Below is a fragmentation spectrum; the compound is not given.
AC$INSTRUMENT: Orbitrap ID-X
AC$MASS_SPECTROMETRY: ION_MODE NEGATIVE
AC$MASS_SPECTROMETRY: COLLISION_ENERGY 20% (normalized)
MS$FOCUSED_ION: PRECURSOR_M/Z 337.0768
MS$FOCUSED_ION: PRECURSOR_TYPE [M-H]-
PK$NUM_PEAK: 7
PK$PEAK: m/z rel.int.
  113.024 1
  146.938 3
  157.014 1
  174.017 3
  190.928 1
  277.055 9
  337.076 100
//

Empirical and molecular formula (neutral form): C12H18O11. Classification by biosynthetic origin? Carbohydrates; Saccharides. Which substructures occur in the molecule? lactone, alcohol, glycoside. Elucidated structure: O=C1OC(C(O)CO)C(O)=C1OC1OC(CO)C(O)C(O)C1O. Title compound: ascorbyl glucoside.
